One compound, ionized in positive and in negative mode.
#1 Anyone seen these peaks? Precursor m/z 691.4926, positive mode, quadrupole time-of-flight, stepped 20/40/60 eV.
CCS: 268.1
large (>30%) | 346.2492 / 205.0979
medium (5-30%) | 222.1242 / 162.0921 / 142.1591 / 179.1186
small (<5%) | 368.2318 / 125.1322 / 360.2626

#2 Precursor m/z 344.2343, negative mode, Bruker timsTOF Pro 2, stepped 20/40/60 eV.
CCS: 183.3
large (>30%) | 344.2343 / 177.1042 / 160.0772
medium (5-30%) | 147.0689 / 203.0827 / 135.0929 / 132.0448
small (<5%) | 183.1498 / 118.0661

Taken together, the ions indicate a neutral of 345.2427 from 691.4926 as [2M+H]+; 345.2416 from 344.2343 as [M-H]-.
Elemental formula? C20H31N3O2. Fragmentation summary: from the [2M+H]+ precursor, 346.2492 C20H32N3O2+; 222.1242 C11H16N3O2+; 205.0979 C11H13N2O2+; 162.0921 C10H12NO+; 142.1591 C9H20N+. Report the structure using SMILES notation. CC(=O)Nc1ccc(CCNC(=O)NC2CCC(C)(C)CC2C)cc1.
